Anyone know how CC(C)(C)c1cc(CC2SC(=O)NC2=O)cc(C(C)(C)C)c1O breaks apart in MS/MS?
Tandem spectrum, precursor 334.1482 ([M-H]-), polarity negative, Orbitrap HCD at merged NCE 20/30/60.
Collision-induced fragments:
big peaks, > 30 %: 206.0765 [C12H14OS-],263.1464 [C16H23OS-],334.1466 [C18H24NO3S-]
mid-size peaks, 5–30 %: 41.9983 [CNO-],115.9809 [C3H2NO2S-],231.1748 [C16H23O-]
small peaks, ≤ 5 %: 191.0533,291.1415 [C17H23O2S-]
